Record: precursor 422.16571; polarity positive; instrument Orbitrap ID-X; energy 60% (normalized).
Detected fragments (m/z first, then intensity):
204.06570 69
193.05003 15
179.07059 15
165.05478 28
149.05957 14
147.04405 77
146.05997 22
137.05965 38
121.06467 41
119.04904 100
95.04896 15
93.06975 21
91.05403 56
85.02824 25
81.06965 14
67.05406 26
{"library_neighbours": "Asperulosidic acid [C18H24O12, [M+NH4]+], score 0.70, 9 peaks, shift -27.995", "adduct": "[M+NH4]+", "neutral_mass": "404.1319", "formula": "C17H24O11", "class": "Prenol lipids / Terpene glycosides", "name": "11-Methylforsythide", "smiles": "C12CCC(C(=O)O)C1C(OC1OC(CO)C(O)C(O)C1O)OC=C2C(=O)OC"}
